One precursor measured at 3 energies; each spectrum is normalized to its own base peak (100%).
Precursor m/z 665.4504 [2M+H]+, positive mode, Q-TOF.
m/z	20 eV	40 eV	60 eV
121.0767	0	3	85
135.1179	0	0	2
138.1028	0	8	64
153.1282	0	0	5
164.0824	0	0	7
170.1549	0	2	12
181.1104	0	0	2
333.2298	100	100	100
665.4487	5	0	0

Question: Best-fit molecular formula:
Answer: C18H28N4O2
Question: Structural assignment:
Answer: C1Cc2[nH]ncc2CC1NC(=O)NC1CCC2(CCOCC2)CC1
